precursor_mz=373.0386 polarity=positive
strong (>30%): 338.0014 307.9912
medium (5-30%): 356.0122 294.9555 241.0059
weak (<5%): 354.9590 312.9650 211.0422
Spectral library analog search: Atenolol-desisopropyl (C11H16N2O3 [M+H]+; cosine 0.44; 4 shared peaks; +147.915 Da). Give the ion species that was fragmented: [M+NH4]+. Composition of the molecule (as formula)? C12H15Cl2NO5S. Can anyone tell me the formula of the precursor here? C12H19Cl2N2O5S+. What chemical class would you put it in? Benzene and substituted derivatives / Benzenesulfonyl compounds. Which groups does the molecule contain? amide, sulfone, alcohol, benzene ring. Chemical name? thiamphenicol. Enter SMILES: c1cc(C(O)C(CO)NC(=O)C(Cl)Cl)ccc1S(C)(=O)=O. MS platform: Orbitrap ID-X. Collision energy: 15% (normalized).
